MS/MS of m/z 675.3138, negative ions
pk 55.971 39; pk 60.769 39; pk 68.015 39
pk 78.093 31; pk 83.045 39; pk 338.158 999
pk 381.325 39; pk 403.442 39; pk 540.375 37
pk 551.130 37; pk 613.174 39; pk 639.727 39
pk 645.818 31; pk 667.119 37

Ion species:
[2M-H]-
What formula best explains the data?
C16H18N8O
Structure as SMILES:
Cc1cccc(-n2cc(C(=O)N3CCCC(c4nnn[nH]4)C3)nn2)c1
Which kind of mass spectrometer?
Bruker timsTOF Pro 2
CE:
40 eV
Collision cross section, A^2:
284.9
